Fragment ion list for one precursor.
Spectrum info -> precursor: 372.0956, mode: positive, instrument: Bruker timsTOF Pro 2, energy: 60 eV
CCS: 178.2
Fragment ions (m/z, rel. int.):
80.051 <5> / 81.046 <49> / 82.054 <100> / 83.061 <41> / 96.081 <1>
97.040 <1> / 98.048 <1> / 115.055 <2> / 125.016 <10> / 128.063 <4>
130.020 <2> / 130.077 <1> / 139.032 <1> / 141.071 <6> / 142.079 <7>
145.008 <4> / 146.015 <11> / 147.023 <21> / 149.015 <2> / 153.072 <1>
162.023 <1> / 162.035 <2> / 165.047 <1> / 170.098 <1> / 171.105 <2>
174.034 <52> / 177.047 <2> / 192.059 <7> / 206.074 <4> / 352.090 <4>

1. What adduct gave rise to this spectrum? [M+H]+
2. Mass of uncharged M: 371.0871
3. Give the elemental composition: C16H19ClFN3O2S
4. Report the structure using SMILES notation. C1(F)(Cc2ccc(Cl)cc2)CCN(S(=O)(=O)c2cn(C)cn2)CC1
5. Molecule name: 4-[(4-chlorophenyl)methyl]-4-fluoro-1-[(1-methyl-1H-imidazol-4-yl)sulfonyl]piperidine
